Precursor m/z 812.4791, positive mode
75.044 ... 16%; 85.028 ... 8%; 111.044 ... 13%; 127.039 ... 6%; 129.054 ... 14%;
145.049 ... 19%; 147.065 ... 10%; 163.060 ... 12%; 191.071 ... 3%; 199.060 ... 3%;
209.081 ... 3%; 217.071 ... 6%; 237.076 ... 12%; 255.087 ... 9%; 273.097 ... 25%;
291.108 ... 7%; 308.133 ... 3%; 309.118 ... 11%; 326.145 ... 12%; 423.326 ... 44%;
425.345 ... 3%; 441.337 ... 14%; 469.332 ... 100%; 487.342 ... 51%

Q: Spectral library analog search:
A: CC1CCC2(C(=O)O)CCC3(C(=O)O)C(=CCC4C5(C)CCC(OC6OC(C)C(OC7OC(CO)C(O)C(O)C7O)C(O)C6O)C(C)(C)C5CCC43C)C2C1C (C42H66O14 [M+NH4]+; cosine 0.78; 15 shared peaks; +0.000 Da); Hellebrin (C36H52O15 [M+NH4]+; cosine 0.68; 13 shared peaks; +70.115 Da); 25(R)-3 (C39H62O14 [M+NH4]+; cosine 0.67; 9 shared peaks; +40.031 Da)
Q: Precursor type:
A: [M+NH4]+
Q: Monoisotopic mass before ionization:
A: 794.4453
Q: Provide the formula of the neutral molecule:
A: C42H66O14
Q: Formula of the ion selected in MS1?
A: C42H70NO14+
Q: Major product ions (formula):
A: 487.342 C30H47O5+, 469.332 C30H45O4+, 423.326 C29H43O2+
Q: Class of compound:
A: Prenol lipids / Terpene glycosides
Q: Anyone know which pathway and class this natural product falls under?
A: Terpenoids / Triterpenoids
Q: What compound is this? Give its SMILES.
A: C(=O)(O)C12CCC(C)C(C)C1C1=CCC3C4(C)CCC(OC5OC(C)C(O)C(OC6OC(CO)C(O)C(O)C6O)C5O)C(C)(C)C4CCC3(C)C1(C(=O)O)CC2
Q: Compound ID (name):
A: Quinovic acid glycoside 2
Q: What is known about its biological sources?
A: Uncaria tomentosa
Q: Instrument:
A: Orbitrap ID-X
Q: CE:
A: 15% (normalized)
